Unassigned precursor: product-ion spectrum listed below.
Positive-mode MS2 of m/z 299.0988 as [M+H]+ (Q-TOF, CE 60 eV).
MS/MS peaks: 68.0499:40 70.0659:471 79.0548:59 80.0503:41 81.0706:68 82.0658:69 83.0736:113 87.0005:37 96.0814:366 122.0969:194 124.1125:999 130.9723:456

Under [M+H]+, neutral M equals 299.0988 - 1.0073 = 298.0915 Da.
Elemental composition C14H19ClN2OS (+2.9 ppm, RDBE 6), picked from 49 formulas within 10 ppm.
Fragment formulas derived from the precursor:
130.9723 C5H4ClS+, loss of C9H16N2O
124.1125 C8H14N+, loss of C6H6ClNOS
122.0969 C8H12N+, loss of C6H8ClNOS
96.0814 C6H10N+, loss of C8H10ClNOS
70.0659 C4H8N+, loss of C10H12ClNOS; pyrrolinium (proline/pyrrolidine immonium)
Putative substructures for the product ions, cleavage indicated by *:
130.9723 *Cc1ccc(Cl)s1
124.1125 *C1CCN2CCCC2C1
122.0969 *C1CCN2CCCC2C1
70.0659 *C1CCCN1*
Assigned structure O=C(Cc1ccc(Cl)s1)NC1CCN2CCCC2C1; molecular formula C14H19ClN2OS.
